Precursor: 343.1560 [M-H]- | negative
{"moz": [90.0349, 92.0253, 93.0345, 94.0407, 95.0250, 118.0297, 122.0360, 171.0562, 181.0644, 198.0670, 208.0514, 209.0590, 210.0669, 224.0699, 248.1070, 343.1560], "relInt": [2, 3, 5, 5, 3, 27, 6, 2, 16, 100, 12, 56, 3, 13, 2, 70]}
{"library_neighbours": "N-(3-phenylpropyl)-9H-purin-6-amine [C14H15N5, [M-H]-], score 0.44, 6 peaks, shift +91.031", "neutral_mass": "344.1637", "formula": "C21H20N4O", "rdbe": "14", "smiles": "CCc1cccc(C)c1Nc1c(-c2ccccc2O)nc2cnccn12", "instrument": "Orbitrap ID-X, MSn scans merged into one pseudo-MS2", "collision_energy": "NCE 20/40/45/60 merged"}
